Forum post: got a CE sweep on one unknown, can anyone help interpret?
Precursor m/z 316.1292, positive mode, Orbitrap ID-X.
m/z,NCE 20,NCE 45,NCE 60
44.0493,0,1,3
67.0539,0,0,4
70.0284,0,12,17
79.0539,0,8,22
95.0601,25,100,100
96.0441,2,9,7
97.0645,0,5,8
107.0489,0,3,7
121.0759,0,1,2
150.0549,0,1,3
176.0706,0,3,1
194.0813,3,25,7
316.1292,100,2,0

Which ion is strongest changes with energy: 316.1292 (C16H18N3O4+) at the low end, 95.0601 (C5H7N2+) at the high end.
adduct: [M+H]+
fragments: 194.0813 C10H12NO3+; 95.0601 C5H7N2+; 79.0539 C6H7+; 70.0284 C3H4NO+
formula: C16H17N3O4
smiles: CC(C(=O)Nc1ccncc1)N1C(=O)C2C3CCC(O3)C2C1=O
